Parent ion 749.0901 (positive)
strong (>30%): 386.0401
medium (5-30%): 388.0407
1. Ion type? [2M+Na]+
2. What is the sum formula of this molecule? C13H12F3N3O4S
3. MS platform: Bruker timsTOF Pro 2
4. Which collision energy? stepped 20/40/60 eV
5. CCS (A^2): 239.2
